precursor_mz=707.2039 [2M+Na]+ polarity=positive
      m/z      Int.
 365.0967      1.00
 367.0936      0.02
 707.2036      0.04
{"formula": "C15H22N2O3S2", "precursor_ion": "C30H44N4NaO6S4+", "fragments": "365.0967 C15H22N2NaO3S2+", "instrument": "Bruker timsTOF Pro 2", "collision_energy": "20 eV", "ccs": "257.7"}
